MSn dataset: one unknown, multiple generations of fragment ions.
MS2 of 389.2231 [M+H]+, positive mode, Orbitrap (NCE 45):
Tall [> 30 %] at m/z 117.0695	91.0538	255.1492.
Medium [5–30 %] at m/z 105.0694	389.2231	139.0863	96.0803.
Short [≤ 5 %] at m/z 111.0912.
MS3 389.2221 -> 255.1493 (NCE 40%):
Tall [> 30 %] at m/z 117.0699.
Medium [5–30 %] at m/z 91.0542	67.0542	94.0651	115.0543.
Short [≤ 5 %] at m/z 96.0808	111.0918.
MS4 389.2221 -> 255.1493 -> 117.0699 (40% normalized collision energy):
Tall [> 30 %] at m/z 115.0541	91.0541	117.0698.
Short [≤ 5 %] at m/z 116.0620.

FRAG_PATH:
C25H29N2O2+ -(C9H10O)-> C16H19N2O+ -(C7H10N2O)-> C9H9+
Q: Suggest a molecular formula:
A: C25H28N2O2
Q: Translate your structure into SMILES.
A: c1ccc(CC2COC(C3(C4=NC(Cc5ccccc5)CO4)CCCC3)=N2)cc1
